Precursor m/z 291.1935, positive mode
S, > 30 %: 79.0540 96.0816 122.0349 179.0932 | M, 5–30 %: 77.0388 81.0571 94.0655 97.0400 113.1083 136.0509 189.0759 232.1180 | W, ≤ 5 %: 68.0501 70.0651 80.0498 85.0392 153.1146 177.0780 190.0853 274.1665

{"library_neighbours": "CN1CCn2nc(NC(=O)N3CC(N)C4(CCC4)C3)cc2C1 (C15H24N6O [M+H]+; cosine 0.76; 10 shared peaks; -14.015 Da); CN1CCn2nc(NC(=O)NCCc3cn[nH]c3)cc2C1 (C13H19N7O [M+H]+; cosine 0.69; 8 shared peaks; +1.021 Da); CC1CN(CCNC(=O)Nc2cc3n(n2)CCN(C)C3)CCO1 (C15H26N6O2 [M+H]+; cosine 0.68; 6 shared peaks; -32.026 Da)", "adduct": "[M+H]+", "candidate_formulas": "C11H23FN6O2 (-1.5 ppm), C16H25F3O (+1.6 ppm), C14H22N6O (+2.5 ppm), C19H24F2 (+5.6 ppm), C18H26O3 (-6.8 ppm); 13 CHNOPSFCl formulas within 10 ppm", "formula": "C14H22N6O", "fragments": "179.0932 C8H11N4O+, 136.0509 C6H6N3O+, 122.0349 C5H4N3O+, 113.1083 C6H13N2+, 96.0816 C6H10N+, 81.0571 C5H7N+, 79.0540 C6H7+, 77.0388 C6H5+", "smiles": "CN1CCn2nc(NC(=O)N3CC4CCC4(N)C3)cc2C1", "instrument": "Bruker timsTOF Pro 2", "collision_energy": "40 eV", "ccs": "174.1"}
